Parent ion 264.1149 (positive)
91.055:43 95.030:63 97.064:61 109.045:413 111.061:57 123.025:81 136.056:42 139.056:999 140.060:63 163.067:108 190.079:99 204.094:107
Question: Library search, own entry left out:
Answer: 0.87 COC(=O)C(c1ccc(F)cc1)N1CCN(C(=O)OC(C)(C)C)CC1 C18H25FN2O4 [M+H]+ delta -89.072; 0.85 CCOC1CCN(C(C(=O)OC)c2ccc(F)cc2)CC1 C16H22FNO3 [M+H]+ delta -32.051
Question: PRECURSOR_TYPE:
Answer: [M+H]+
Question: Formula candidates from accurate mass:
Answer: C15H18ClNO (-0.3 ppm), C13H14FN3O2 (+2.4 ppm), C7H16F3N3O4 (-6.3 ppm), C8H14F5N3O (+7.3 ppm); 15 CHNOPSFCl formulas within 10 ppm
Question: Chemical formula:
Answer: C13H14FN3O2
Question: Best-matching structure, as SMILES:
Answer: COC(=O)C(Nc1cnn(C)c1)c1ccc(F)cc1
Question: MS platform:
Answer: Bruker timsTOF Pro 2
Question: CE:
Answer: 40 eV
Question: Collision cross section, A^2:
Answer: 161.4
